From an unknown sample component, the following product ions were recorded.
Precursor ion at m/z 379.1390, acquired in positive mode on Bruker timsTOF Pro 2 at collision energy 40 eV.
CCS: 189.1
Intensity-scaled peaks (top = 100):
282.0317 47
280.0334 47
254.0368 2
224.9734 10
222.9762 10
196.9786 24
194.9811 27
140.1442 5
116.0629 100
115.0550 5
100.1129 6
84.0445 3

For [M+H]+ the neutral molecule weighs 379.1390 - 1.0073 = 378.1317.
Elemental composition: C19H27BrN2O, +2.8 ppm, RDBE 7.
How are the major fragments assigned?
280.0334 C13H15BrNO+, loss of C6H13N
222.9762 C10H8BrO+, loss of C9H20N2
194.9811 C9H8Br+, loss of C10H20N2O
140.1442 C9H18N+, loss of C10H10BrNO
116.0629 C9H8+, loss of C10H20BrN2O
115.0550 C9H7+, loss of C10H21BrN2O
100.1129 C6H14N+, loss of C13H14BrNO
Proposed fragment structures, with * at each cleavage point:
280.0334 *C(C)CNC(=O)C1(c2cccc(Br)c2)CC1
222.9762 *C(=O)C1(c2cccc(Br)c2)CC1
194.9811 *C1(c2cccc(Br)c2)CC1
140.1442 *CC(C)N1CCC(C)CC1
Formula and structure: C19H27BrN2O; CC1CCN(C(C)CNC(=O)C2(c3cccc(Br)c3)CC2)CC1
